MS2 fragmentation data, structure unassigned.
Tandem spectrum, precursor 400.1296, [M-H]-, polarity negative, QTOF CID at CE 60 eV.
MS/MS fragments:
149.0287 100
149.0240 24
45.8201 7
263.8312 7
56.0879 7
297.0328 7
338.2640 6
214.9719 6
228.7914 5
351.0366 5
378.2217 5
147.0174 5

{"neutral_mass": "401.1363", "precursor_ion": "C18H18F4N3O3-", "fragments": "149.0287 C8H4FNO-", "formula": "C18H19F4N3O3", "rdbe": "9", "groups": "amide, methoxy, benzene ring, indole, piperidine, trifluoromethyl, aryl fluoride", "smiles": "COc1ccc(F)c2[nH]c(C(=O)NCC3CCN(C(=O)C(F)(F)F)CC3)cc12"}
